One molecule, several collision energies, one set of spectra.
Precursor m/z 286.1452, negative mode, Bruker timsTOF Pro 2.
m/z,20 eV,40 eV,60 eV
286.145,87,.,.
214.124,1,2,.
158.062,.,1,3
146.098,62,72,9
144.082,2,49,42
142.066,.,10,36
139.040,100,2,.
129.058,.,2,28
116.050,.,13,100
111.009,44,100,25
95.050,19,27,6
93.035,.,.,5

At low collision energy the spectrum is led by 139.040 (C7H7O3-); at high energy, 116.050 (C8H6N-) takes over.
ADDUCT: [M-H]-
FRAGMENTS: 146.098 C10H12N-; 144.082 C10H10N-; 142.066 C10H8N-; 139.040 C7H7O3-; 116.050 C8H6N-; 111.009 C5H3O3-; 95.050 C6H7O-
FORMULA: C17H21NO3
SMILES: O=C(CC1(C(=O)O)CCC1)N1CCCCc2ccccc21
NAME: 1-[2-oxo-2-(2,3,4,5-tetrahydro-1H-1-benzazepin-1-yl)ethyl]cyclobutane-1-carboxylic acid
